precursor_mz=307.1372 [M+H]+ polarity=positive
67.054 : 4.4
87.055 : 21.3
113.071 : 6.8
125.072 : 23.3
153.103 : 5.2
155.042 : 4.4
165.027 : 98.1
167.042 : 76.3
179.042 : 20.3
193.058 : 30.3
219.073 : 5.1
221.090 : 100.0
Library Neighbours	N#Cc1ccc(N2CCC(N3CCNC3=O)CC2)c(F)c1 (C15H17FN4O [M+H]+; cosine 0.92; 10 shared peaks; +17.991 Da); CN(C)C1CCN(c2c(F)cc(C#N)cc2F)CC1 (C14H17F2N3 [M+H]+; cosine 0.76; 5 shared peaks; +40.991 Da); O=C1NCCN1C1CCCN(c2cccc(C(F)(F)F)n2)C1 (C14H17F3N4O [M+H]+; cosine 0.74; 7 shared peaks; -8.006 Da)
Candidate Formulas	C15H16F2N4O (+2.3 ppm), C12H23ClN4OS (+5.9 ppm), C9H19ClN8O2 (-6.6 ppm); 33 CHNOPSFCl formulas within 10 ppm
Formula	C15H16F2N4O
Fragments	221.090 C12H11F2N2+; 193.058 C10H7F2N2+; 167.042 C8H5F2N2+; 165.027 C8H3F2N2+; 125.072 C6H9N2O+
Smiles	N#Cc1cc(F)c(N2CCC(N3CCNC3=O)CC2)c(F)c1
Instrument	Bruker timsTOF Pro 2
Collision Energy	40 eV
Ccs	165.9
